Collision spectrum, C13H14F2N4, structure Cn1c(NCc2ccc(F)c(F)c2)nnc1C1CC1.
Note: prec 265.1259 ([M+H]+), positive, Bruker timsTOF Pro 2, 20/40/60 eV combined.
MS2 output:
101.0202  137
107.0296  85 C7H4F+
123.0670  137 C5H7N4+
127.0360  991 C7H5F2+
137.0827  40 C6H9N4+
138.0903  67 C6H10N4+
245.1204  135 C13H14FN4+
265.1267  999 C13H15F2N4+
